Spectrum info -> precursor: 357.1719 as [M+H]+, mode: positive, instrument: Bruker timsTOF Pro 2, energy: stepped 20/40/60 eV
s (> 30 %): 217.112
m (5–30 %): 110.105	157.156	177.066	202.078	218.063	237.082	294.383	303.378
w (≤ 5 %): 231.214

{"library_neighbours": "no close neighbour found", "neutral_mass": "356.1649", "formula": "C19H21FN4O2", "fragments": "217.112 C13H14FN2+; 177.066 C9H9N2O2+", "smiles": "N#Cc1ccc(F)cc1CN1CCCCC1c1nnc(C2CCCO2)o1"}
